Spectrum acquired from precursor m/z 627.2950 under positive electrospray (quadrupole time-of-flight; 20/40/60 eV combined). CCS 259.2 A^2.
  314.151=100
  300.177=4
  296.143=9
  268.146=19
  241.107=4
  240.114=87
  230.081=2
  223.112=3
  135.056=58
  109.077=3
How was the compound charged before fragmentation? [2M+H]+. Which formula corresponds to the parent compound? C17H19N3O3. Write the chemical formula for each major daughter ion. 314.151 C17H20N3O3+, 240.114 C14H14N3O+, 135.056 C7H7N2O+. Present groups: carboxylic acid, amide, benzene ring, pyrazole. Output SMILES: CC(Cc1ccc(NC(=O)c2cnn(C3CC3)c2)cc1)C(=O)O.
